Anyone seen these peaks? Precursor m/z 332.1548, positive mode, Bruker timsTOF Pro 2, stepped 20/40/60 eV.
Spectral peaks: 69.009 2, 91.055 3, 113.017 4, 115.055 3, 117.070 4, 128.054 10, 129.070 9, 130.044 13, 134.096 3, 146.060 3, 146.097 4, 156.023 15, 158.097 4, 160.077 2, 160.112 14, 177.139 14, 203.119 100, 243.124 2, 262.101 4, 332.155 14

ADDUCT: [M+H]+
NEUTRAL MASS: 331.1467
PRECURSOR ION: C16H22N5OS+
FRAGMENTS: 203.119 C12H15N2O+; 160.112 C11H14N+; 156.023 C5H6N3OS+
DIAGNOSTIC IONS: 91.055 = benzyl/tropylium
FORMULA: C16H21N5OS
RDBE: 9
GROUPS: tertiary amine; urea; benzene ring; pyrrolidine
SMILES: CCc1nnc(NC(=O)NC2CCN(C)C2c2ccccc2)s1
